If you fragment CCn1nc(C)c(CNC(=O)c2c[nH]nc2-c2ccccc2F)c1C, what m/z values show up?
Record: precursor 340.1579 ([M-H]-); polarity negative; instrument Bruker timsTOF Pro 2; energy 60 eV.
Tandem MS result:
strong (>30%): 161.052 [C9H6FN2-] 141.045 [C9H5N2-]
medium (5-30%): 186.048 [C10H5FN3-] 184.052 [C10H6N3O-] 183.044 [C10H5N3O-] 155.049 133.046 114.035
CCS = 184.4
